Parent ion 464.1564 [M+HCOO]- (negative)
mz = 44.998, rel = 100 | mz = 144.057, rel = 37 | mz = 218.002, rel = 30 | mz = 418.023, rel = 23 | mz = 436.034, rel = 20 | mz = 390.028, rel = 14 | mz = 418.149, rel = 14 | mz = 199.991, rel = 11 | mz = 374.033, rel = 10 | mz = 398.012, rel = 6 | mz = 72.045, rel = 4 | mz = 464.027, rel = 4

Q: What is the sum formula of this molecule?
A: C20H20F3N5O2
Q: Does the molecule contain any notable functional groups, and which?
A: amide; secondary amine; benzene ring; pyridine; imidazole; aryl fluoride
Q: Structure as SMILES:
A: CC(NCc1nc2ccc(Oc3cc(F)c(F)c(F)c3)nc2n1C1CCC1)C(N)=O
Q: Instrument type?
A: Orbitrap ID-X, MSn scans merged into one pseudo-MS2
Q: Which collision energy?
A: stepped or merged NCE 15/20/40/60
